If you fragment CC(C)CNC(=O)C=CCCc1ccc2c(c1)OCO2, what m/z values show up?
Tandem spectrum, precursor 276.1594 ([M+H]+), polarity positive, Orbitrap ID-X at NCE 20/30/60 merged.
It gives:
57.0697 (rel. 4)(C4H9+) 74.0962 (rel. 4)(C4H12N+) 79.0542 (rel. 7)(C6H7+) 86.0961 (rel. 3)(C5H12N+)
95.0492 (rel. 4)(C6H7O+) 105.0336 (rel. 3)(C7H5O+) 135.0440 (rel. 100)(C8H7O2+) 161.0596 (rel. 4)(C10H9O2+)
203.0703 (rel. 6)(C12H11O3+) 276.1598 (rel. 58)(C16H22NO3+)
